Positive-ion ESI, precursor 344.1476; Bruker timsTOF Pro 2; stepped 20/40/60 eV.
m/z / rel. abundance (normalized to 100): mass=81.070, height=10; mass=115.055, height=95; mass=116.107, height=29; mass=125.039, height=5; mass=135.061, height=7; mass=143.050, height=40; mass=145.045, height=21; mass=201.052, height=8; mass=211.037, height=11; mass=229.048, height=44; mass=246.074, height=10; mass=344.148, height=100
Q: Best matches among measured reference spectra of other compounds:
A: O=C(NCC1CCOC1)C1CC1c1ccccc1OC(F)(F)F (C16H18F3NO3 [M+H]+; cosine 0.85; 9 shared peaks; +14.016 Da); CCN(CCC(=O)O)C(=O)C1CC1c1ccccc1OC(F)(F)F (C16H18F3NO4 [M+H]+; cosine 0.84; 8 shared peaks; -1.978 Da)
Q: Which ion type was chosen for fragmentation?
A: [M+H]+
Q: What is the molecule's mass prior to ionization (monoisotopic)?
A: 343.1395
Q: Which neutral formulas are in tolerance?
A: C12H24ClF2N5S (-1.7 ppm), C17H20F3NO3 (+2.3 ppm), C15H25N3O2S2 (+4.4 ppm); 54 CHNOPSFCl formulas within 10 ppm
Q: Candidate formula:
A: C17H20F3NO3
Q: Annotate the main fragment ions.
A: 246.074 C11H11F3NO2+, 229.048 C11H8F3O2+, 211.037 C11H6F3O+, 201.052 C10H8F3O+, 143.050 C10H7O+, 116.107 C6H14NO+, 115.055 C9H7+, 81.070 C6H9+
Q: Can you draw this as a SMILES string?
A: O=C(NCC1CCCCO1)C1CC1c1ccccc1OC(F)(F)F
